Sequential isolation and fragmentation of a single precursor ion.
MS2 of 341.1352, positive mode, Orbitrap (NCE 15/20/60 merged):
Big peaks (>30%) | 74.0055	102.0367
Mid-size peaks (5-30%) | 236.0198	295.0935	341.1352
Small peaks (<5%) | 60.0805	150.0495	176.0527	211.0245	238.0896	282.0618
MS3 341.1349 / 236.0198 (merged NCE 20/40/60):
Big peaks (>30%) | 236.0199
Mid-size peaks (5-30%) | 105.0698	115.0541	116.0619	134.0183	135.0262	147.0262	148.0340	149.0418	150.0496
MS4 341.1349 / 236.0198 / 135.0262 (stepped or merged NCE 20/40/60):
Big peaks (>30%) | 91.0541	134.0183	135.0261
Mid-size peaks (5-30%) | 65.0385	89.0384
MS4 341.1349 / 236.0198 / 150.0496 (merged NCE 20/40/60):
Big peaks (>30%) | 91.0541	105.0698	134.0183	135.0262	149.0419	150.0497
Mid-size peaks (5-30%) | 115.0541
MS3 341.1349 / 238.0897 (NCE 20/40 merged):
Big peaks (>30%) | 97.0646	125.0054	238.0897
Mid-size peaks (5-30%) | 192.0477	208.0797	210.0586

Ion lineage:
C16H25N2O2S2+, minus C5H15NO gives C11H10NOS2+, minus C3H3NOS gives C8H7S+
C16H25N2O2S2+, minus C5H15NO gives C11H10NOS2+, minus C2NOS gives C9H10S+
C16H25N2O2S2+, minus C4H9NS gives C12H16NO2S+
Fragmented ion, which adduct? [M+H]+. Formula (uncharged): C16H24N2O2S2. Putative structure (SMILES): CCOC(=O)c1c(NC(=S)N(C)CC)sc2c1C(C)CCC2. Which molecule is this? ethyl 2-({[ethyl(methyl)amino]carbothioyl}amino)-4-methyl-4,5,6,7-tetrahydro-1-benzothiophene-3-carboxylate.
